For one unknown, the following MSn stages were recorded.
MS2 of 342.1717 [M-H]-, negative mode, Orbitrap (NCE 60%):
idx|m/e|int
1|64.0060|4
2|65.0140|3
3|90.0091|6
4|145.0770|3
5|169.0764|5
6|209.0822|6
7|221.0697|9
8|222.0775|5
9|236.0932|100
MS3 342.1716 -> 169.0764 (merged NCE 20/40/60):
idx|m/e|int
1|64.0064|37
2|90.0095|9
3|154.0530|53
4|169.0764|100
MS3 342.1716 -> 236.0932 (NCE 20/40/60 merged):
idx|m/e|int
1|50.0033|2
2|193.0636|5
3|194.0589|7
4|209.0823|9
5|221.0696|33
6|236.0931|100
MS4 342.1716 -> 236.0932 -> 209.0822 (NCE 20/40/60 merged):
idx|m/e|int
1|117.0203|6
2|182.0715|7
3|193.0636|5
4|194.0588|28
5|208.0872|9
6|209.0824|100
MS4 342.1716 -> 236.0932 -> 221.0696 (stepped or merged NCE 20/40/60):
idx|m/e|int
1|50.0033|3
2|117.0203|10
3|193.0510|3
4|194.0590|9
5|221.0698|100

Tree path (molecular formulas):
C21H20N5- -(C8H10)-> C13H10N5- -(CHN)-> C12H9N4-
C21H20N5- -(C8H10)-> C13H10N5- -(CH3)-> C12H7N5-
Formula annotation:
C21H21N5
Report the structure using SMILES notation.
CCc1ccc(Nc2ncnc3c2cnn3Cc2ccc(C)cc2)cc1
